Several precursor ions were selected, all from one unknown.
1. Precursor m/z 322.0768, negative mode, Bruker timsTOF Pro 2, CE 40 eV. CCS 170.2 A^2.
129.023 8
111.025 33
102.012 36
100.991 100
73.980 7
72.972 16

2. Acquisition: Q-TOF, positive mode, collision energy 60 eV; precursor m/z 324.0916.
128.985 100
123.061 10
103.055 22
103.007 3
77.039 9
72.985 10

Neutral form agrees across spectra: 323.0841 from 322.0768 as [M-H]-; 323.0843 from 324.0916 as [M+H]+.
FORMULA: C15H15ClFN3O2
FRAGMENTS: from the [M+H]+ precursor, 128.985 C4H2ClN2O+; 123.061 C8H8F+
SMILES: c1(C(=O)NC2CCOc3ccc(F)cc32)c(Cl)cnn1CC
NAME: 4-chloro-1-ethyl-N-(6-fluoro-3,4-dihydro-2H-1-benzopyran-4-yl)-1H-pyrazole-5-carboxamide
